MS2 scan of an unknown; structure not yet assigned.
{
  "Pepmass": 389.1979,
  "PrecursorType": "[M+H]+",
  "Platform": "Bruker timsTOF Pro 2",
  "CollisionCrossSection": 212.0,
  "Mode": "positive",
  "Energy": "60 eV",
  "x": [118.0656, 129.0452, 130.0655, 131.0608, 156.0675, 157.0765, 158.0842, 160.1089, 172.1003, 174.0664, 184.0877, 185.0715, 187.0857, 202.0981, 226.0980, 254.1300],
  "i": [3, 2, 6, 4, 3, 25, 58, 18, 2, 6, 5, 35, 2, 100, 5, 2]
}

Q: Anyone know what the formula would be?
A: C23H24N4O2
Q: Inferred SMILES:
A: Cc1ccc(N2CCCC(NC(=O)c3ccc4nc5n(c4c3)CCC5)C2=O)cc1
